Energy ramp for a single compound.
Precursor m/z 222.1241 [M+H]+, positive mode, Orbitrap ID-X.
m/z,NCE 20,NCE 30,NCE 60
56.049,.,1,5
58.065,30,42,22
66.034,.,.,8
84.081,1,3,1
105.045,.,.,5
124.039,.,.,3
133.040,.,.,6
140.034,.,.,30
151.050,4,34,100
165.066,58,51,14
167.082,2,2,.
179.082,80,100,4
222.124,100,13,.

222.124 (C11H16N3O2+) is most intense at low collision energy but is overtaken by 151.050 (C7H7N2O2+) at high collision energy.
Fragments: 179.082 C9H11N2O2+, 165.066 C8H9N2O2+, 151.050 C7H7N2O2+, 58.065 C3H8N+
Formula: C11H15N3O2
Smiles: C1CCNCCN1c1cc(C(=O)O)ccn1
